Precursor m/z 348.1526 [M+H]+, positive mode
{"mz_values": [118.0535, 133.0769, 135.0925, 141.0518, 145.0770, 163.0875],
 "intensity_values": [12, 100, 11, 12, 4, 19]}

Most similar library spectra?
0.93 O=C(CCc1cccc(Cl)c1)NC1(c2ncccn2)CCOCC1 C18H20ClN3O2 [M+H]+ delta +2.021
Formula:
C18H19F2N3O2
RDBE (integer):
10
Structure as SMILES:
O=C(CCc1cccc(F)c1F)NC1(c2ncccn2)CCOCC1
MS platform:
Bruker timsTOF Pro 2
Collision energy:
40 eV
CCS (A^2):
169.9
